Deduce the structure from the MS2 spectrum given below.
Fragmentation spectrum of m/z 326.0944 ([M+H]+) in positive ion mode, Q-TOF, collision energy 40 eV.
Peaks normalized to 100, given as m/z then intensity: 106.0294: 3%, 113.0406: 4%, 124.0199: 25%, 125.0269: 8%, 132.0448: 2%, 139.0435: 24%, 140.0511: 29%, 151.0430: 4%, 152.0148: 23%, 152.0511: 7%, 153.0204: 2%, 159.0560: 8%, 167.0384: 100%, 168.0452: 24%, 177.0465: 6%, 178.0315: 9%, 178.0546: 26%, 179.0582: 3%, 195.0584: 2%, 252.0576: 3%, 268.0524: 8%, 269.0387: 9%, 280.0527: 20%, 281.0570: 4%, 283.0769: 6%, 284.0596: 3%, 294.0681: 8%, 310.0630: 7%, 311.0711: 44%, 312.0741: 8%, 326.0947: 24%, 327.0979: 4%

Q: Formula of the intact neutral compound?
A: C17H12FN3O3
Q: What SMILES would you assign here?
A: COc1cc2c(Oc3ccc(C#N)cc3OC)ncnc2cc1F
